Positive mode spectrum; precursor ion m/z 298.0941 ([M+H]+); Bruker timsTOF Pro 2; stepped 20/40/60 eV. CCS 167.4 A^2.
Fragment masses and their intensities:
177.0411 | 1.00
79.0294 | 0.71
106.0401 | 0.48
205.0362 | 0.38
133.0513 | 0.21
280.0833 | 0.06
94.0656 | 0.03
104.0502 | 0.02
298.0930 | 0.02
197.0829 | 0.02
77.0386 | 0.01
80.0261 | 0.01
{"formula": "C14H11N5O3", "smiles": "O=C(Cn1c(-c2cnccn2)noc1=O)Nc1ccccc1"}
